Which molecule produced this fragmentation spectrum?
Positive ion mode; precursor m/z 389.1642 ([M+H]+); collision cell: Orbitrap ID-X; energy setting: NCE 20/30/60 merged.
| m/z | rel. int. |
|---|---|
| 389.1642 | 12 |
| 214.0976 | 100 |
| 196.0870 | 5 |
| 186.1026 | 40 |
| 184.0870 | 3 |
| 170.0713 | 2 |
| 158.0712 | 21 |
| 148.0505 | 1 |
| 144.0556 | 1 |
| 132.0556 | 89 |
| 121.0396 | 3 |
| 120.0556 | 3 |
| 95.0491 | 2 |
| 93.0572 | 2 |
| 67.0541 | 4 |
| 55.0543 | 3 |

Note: [M+H]+ assumed; M = 389.1642 - 1.0073 = 388.1569 Da.
Elemental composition C19H24N4O3S (0.0 ppm, RDBE 10), picked from 54 formulas within 5 ppm.
Fragment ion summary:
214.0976 C12H12N3O+, loss of C7H13NO2S
196.0870 C12H10N3+, loss of C7H15NO3S
186.1026 C11H12N3+, loss of C8H13NO3S
184.0870 C11H10N3+, loss of C8H15NO3S
158.0712 C9H8N3+, loss of C10H17NO3S
132.0556 C7H6N3+, loss of C12H19NO3S
67.0541 C5H7+, loss of C14H18N4O3S
Compound: N#Cc1ccc(N2CCC(C(=O)N(C3CC3)C3CCS(=O)(=O)C3)CC2)nc1; Formula: C19H24N4O3S
